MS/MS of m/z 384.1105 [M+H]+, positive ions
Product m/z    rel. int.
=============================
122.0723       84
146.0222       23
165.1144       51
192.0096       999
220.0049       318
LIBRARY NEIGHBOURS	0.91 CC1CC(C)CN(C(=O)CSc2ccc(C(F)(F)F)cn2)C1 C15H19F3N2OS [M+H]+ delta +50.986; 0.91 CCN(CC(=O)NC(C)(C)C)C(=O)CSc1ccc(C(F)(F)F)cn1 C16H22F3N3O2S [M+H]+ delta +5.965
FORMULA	C16H16F3N5OS
PRECURSOR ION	C16H17F3N5OS+
SMILES	O=C(CSc1ccc(C(F)(F)F)cn1)N1CCN(c2ncccn2)CC1
INSTRUMENT	Bruker timsTOF Pro 2
COLLISION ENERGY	40 eV
CCS	188.3
